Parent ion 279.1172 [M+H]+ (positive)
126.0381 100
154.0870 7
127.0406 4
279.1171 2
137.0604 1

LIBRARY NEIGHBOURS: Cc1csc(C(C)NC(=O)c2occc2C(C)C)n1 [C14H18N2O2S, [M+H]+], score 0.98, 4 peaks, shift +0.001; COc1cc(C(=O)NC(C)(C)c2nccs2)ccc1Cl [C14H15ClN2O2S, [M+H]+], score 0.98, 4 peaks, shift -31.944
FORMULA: C14H18N2O2S
SMILES: CC(C)c1ccoc1C(=O)NC(C)(C)c1nccs1
INSTRUMENT: Bruker timsTOF Pro 2
COLLISION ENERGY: 20 eV
CCS: 166.3
